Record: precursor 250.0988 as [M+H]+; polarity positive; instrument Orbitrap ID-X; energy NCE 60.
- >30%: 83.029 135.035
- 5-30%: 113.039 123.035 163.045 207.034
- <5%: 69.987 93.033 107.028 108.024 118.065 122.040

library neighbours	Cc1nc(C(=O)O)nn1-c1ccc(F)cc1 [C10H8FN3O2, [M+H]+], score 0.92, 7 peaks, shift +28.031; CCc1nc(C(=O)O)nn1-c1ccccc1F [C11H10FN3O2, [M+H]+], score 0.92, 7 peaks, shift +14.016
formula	C12H12FN3O2
groups	carboxylic acid; benzene ring; aryl fluoride
smiles	CC(C)c1nc(C(=O)O)nn1-c1ccccc1F
